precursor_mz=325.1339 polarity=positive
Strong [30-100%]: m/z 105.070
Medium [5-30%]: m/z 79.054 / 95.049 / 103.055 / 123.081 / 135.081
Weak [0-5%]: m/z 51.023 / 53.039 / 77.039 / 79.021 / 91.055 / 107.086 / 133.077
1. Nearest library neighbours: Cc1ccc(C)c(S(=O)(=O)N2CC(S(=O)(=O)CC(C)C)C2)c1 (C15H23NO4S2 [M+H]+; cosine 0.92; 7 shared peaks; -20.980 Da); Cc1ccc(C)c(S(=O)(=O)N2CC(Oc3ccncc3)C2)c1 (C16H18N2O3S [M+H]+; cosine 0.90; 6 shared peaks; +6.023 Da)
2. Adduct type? [M+H]+
3. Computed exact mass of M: 324.1256
4. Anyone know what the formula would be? C14H20N4O3S
5. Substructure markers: 77.039 = phenyl
6. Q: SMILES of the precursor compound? COc1ccc(C)cc1Cn1nnc(C(C)(C)S(C)(=O)=O)n1
7. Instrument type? Orbitrap ID-X
8. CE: NCE 60%
